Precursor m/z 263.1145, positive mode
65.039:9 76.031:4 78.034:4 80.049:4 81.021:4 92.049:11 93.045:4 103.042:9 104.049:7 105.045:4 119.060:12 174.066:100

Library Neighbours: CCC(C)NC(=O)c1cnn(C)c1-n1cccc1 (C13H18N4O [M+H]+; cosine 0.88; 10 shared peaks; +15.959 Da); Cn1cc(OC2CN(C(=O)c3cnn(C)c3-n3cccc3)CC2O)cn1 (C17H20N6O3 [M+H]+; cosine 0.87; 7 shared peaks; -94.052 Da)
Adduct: [M+H]+
Formula: C12H14N4O3
Fragments: 174.066 C9H8N3O+; 93.045 C5H5N2+; 81.021 C4H3NO+
Rdbe: 8
Groups: carboxylic acid, amide, pyrazole
Smiles: CC(NC(=O)c1cnn(C)c1-n1cccc1)C(=O)O
Instrument: Orbitrap ID-X, MSn scans merged into one pseudo-MS2
Collision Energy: merged NCE 15/20/40/60
